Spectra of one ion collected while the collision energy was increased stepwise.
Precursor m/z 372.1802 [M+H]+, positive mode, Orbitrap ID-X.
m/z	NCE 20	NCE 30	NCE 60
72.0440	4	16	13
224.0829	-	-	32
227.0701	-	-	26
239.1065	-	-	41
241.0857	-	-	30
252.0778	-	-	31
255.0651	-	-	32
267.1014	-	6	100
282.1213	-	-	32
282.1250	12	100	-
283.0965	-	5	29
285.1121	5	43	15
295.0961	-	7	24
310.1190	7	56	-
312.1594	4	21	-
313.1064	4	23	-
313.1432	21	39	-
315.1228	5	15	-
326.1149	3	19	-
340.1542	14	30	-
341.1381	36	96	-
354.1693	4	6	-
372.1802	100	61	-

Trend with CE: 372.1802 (C21H26NO5+) dominant early, 267.1014 (C17H15O3+) dominant late.
Q: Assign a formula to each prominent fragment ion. 341.1381 C20H21O5+, 340.1542 C20H22NO4+, 326.1149 C19H18O5+, 315.1228 C18H19O5+, 313.1432 C19H21O4+, 313.1064 C18H17O5+, 312.1594 C19H22NO3+, 310.1190 C19H18O4+. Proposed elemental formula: C21H25NO5. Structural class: Hydrocarbon derivatives > Tropones. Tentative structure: CNC1CCc2cc(OC)c(OC)c(OC)c2-c2ccc(OC)c(=O)cc21. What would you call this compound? Demecolcine. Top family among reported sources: Colchicaceae.
